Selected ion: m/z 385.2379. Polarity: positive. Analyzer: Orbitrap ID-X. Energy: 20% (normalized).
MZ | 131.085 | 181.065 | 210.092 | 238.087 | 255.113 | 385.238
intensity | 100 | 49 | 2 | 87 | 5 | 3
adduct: [M+H]+
candidate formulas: C24H32O4 (+1.5 ppm), C22H37FS2 (-3.8 ppm), C12H27F3N10O (-3.9 ppm); 24 CHNOPSFCl formulas within 5 ppm
formula: C24H32O4
